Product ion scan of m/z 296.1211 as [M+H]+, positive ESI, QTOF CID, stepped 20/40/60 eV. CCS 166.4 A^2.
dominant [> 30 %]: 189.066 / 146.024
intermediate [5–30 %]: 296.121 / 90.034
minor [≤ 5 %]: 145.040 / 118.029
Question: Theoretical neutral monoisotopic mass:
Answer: 295.1132
Question: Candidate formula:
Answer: C14H15F2N3O2
Question: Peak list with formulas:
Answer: 189.066 C10H9N2O2+
Question: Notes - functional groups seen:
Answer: alcohol; benzene ring; pyrimidine
Question: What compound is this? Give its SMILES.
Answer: O=c1c2ccccc2nc(NC2CC(F)(F)C2)n1CCO
Question: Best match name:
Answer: 2-[(3,3-difluorocyclobutyl)amino]-3-(2-hydroxyethyl)-3,4-dihydroquinazolin-4-one
